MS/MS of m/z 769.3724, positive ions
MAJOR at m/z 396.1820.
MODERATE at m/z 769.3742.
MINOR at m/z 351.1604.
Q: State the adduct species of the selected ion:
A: [2M+Na]+
Q: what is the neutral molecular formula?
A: C19H24FN5O2
Q: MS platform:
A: Bruker timsTOF Pro 2
Q: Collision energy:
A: stepped 20/40/60 eV
Q: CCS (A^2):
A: 279.4
